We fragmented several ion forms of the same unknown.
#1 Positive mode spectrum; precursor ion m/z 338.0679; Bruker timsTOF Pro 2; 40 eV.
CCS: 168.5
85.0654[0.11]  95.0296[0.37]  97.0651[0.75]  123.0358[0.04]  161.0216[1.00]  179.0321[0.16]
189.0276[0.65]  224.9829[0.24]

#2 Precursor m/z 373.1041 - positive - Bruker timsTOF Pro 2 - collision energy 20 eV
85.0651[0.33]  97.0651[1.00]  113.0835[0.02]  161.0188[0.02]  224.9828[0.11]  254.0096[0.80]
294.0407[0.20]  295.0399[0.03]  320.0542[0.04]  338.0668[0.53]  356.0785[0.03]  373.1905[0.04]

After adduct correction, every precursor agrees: 355.0712 from 338.0679 as [M+H-H2O]+, 355.0703 from 373.1041 as [M+NH4]+.
1. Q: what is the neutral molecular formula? C13H16F3NO5S
2. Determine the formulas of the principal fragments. from the [M+H-H2O]+ precursor, 224.9829 C7H4F3O3S+, 161.0216 C7H4F3O+, 123.0358 C3H9NO2S+, 97.0651 C6H9O+, 85.0654 C5H9O+
3. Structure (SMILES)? CC1OCCC1(O)CNS(=O)(=O)c1cccc(OC(F)(F)F)c1
